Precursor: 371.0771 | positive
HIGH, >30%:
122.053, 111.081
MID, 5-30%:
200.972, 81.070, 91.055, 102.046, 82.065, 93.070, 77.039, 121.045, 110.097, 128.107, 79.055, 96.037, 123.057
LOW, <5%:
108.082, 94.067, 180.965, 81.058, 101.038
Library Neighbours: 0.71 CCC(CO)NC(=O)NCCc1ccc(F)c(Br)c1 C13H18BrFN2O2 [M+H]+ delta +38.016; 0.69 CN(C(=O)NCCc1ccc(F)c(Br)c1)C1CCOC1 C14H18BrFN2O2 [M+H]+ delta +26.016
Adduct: [M+H]+
Formula: C16H20BrFN2O2
Smiles: CC(NC(=O)NC1CC12CCOCC2)c1ccc(Br)cc1F
Instrument: Bruker timsTOF Pro 2
Collision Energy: 60 eV
Ccs: 175.1
